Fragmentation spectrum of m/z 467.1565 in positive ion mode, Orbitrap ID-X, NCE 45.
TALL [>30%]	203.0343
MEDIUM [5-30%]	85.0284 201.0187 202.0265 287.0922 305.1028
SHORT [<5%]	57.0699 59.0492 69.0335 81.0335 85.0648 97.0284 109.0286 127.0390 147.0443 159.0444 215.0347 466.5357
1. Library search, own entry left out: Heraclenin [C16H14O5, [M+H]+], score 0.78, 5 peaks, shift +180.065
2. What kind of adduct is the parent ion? [M+H]+
3. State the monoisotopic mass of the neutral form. 466.1475
4. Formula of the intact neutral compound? C22H26O11
5. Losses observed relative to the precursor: C6H10O5 (an anhydrohexose) to 305.1028
6. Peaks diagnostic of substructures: 57.0699 = butyl cation
7. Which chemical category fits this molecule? Coumarins and derivatives / Furanocoumarins
8. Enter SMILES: OC(COc1c2ccoc2cc2oc(=O)ccc12)C(C)(C)OC1OC(CO)C(O)C(O)C1O
9. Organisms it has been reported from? Prangos pabularia
